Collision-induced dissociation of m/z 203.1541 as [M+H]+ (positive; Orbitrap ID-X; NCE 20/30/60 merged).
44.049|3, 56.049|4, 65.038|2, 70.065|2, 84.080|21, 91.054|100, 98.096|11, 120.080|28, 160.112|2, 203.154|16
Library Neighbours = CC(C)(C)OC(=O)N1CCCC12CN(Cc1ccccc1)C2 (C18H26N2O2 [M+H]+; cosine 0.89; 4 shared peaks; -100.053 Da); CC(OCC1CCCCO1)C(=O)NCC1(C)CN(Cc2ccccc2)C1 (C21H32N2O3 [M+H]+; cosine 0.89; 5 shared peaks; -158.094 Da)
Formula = C13H18N2
Diagnostic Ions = 91.054 = benzyl/tropylium
Smiles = c1ccc(CN2CC3(CCCN3)C2)cc1
